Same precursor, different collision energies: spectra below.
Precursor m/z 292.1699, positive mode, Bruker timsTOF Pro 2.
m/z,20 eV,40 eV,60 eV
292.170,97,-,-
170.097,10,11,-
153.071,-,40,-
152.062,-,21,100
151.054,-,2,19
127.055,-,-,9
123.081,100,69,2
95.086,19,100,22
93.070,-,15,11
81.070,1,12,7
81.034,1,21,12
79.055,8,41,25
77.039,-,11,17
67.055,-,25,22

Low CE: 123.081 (C8H11O+) most intense. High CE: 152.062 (C12H8+) most intense.
Q: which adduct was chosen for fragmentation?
[M+H-NH3]+
Dominant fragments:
170.097 C12H12N+; 153.071 C12H9+; 152.062 C12H8+; 151.054 C12H7+; 123.081 C8H11O+; 95.086 C7H11+; 93.070 C7H9+; 81.070 C6H9+
What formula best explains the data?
C20H24N2O
Name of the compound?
(1R,6S,7R)-N-[2-amino-1-(naphthalen-2-yl)ethyl]bicyclo[4.1.0]heptane-7-carboxamide
Connectivity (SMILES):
NCC(NC(=O)C1C2CCCCC21)c1ccc2ccccc2c1
